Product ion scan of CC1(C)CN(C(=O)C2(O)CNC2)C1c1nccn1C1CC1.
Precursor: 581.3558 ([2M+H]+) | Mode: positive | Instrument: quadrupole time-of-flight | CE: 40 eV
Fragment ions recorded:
581.3582   29
206.0933   10 <C10H12N3O2+>
163.1232   100 <C10H15N2+>
